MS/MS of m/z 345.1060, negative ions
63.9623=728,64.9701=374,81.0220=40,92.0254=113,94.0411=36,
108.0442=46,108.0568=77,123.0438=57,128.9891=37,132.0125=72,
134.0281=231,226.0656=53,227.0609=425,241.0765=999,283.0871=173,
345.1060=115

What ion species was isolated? [M-H]-
Possible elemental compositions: C13H22N4O3S2 (-0.2 ppm), C21H18N2OS (-2.0 ppm), C13H20ClFN6S (-2.9 ppm); 46 CHNOPSFCl formulas within 5 ppm
Which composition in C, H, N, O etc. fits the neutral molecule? C13H22N4O3S2
SMILES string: CSCC(C)(O)CNc1ccc(S(=O)(=O)NCC2CC2)nn1
Instrument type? Orbitrap ID-X, MSn scans merged into one pseudo-MS2
Energy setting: NCE 20/30/40/60 merged
